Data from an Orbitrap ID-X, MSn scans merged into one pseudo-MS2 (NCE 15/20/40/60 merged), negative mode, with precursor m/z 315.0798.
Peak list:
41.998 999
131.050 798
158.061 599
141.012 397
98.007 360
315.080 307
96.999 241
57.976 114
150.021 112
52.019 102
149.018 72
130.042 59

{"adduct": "[M-H]-", "neutral_mass": "316.0882", "formula": "C16H16N2O3S", "fragments": "158.061 C10H8NO-; 149.018 C7H5N2S-; 141.012 C5H5N2OS-; 131.050 C9H7O-; 98.007 C4H4NS-; 96.999 C4H3NS-; 52.019 C3H2N-; 41.998 CNO-", "smiles": "COC(CNC(=O)Nc1cccs1)c1cc2ccccc2o1"}
